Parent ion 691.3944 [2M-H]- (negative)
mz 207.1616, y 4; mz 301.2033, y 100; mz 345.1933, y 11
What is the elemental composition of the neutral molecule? C18H26N4O3
Notes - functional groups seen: carboxylic acid, amide, piperidine
Canonical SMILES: CC(C)c1nc(CC2CCN(C(=O)C3(C(=O)O)CC=CC3)CC2)n[nH]1
State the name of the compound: 1-(4-{[5-(propan-2-yl)-1H-1,2,4-triazol-3-yl]methyl}piperidine-1-carbonyl)cyclopent-3-ene-1-carboxylic acid
Instrument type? Bruker timsTOF Pro 2
CE: 40 eV
Collision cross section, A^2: 264.9
